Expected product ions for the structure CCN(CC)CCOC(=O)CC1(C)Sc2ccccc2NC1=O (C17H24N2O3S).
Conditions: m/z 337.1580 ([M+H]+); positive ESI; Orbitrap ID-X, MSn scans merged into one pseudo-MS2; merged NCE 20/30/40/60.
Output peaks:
44.0494 42 C2H6N+
72.0805 23 C4H10N+
100.1118 100 C6H14N+
109.0106 4 C6H5S+
150.0370 10 C8H8NS+
178.0319 8 C9H8NOS+
337.1579 30 C17H25N2O3S+
